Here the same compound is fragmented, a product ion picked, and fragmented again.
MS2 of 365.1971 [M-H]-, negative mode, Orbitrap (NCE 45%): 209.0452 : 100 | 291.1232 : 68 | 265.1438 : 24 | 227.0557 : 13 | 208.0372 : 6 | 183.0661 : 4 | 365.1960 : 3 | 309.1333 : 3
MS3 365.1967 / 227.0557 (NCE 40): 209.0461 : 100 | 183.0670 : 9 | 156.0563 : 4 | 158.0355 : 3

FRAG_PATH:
C21H25N4O2-, minus C10H18 gives C11H7N4O2-
formula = C21H26N4O2
class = Benzodiazines
smiles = CCC(C)OC(=O)c1c(N)n(C2CCCCC2)c2nc3ccccc3nc12
name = butan-2-yl 2-amino-1-cyclohexylpyrrolo[3,2-b]quinoxaline-3-carboxylate
